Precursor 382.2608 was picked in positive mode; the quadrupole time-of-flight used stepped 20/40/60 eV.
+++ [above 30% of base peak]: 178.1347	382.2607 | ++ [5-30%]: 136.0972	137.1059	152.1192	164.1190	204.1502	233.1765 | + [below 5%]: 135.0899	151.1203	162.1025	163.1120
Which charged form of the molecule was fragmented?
[M+H]+
Which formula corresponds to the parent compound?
C22H31N5O
Please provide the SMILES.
Cc1cc(N2CCN(CC(=O)Nc3cccc(C)c3C)CC2)nc(C(C)C)n1
